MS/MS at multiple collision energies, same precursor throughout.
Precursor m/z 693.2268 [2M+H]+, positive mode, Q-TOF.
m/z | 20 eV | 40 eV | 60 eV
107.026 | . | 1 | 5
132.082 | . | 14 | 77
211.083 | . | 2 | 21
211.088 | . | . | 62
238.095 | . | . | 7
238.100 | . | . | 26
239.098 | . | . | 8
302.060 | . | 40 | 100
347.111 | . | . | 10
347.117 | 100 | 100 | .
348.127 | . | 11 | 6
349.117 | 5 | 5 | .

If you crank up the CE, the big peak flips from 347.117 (C16H19N4O3S+) to 302.060 (C14H12N3O3S+).
Fragments: 347.117 C16H19N4O3S+; 302.060 C14H12N3O3S+; 132.082 C9H10N+
Formula: C16H18N4O3S
Name: N,N-dimethyl-1-(pyrazine-2-carbonyl)-1,2,3,4-tetrahydroquinoline-7-sulfonamide
Smiles: CN(C)S(=O)(=O)c1ccc2c(c1)N(C(=O)c1cnccn1)CCC2
